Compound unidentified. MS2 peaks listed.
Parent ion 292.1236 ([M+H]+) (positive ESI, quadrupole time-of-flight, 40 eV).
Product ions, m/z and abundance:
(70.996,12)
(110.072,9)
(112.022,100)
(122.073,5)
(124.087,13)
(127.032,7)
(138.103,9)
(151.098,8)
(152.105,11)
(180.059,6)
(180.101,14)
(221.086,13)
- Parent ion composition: C13H18N5OS+
- Molecular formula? C13H17N5OS
- Which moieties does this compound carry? lactam, tertiary amine, piperazine, pyrazole, thiazole
- 2D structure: Cc1nc(CN2CCN(c3cnn(C)c3)C(=O)C2)cs1
